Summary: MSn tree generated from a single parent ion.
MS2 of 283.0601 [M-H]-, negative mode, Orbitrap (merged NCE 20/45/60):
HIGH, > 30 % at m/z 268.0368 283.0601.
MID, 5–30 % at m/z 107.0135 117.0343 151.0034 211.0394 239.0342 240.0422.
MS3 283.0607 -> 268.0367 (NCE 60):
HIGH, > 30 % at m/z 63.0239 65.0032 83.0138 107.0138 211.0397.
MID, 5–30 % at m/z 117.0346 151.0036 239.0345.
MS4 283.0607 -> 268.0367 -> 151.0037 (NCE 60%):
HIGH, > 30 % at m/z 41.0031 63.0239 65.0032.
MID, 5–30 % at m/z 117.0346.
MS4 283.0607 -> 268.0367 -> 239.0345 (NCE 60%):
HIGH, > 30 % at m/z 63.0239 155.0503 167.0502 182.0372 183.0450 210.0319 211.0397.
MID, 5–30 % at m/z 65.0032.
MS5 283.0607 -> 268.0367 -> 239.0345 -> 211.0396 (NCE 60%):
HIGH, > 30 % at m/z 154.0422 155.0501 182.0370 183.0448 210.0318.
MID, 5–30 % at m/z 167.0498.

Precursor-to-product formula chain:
C16H11O5- -(CH3)-> C15H8O5- -(CHO)-> C14H7O4- -(CO)-> C13H7O3-
{"formula": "C16H12O5", "class": "Flavonoids / O-methylated flavonoids", "smiles": "COc1cc(O)c2c(=O)cc(-c3ccc(O)cc3)oc2c1", "name": "Genkwanin", "reported_from": "Salvia rosmarinus, Daphne genkwa, Salvia yosgadensis, among others"}
